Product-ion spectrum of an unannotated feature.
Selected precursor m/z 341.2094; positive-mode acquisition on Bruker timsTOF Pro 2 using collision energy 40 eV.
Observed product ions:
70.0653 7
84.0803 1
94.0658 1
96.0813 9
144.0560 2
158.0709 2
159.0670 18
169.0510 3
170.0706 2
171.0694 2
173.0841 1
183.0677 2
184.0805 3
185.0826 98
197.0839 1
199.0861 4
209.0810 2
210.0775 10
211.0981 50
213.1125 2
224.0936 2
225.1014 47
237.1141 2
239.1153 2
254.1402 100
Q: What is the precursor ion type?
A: [M+H]+
Q: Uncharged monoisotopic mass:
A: 340.2012
Q: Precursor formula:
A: C18H25N6O+
Q: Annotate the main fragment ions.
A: 254.1402 C14H16N5+, 211.0981 C12H11N4+, 185.0826 C10H9N4+
Q: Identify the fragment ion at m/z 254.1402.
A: C14H16N5+
Q: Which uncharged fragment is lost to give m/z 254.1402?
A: C4H9NO
Q: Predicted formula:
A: C18H24N6O
Q: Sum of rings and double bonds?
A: 10
Q: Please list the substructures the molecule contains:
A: amide, tertiary amine, nitrile, pyridine, piperazine, imidazole
Q: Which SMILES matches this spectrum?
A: c1ccc2nc(N3CCN(C(C)C(=O)NC(C)C)CC3)c(C#N)n2c1
